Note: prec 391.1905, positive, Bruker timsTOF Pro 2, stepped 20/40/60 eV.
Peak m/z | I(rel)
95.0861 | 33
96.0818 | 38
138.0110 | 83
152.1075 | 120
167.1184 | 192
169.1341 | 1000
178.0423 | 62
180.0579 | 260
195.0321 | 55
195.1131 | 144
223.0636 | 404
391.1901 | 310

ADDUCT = [M+H]+
FORMULA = C20H27ClN4O2
NAME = N-[1-(4-chlorophenyl)pyrrolidin-3-yl]-2-methyl-1-oxo-2,8-diazaspiro[4.5]decane-8-carboxamide
SMILES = CN1CCC2(CCN(C(=O)NC3CCN(c4ccc(Cl)cc4)C3)CC2)C1=O
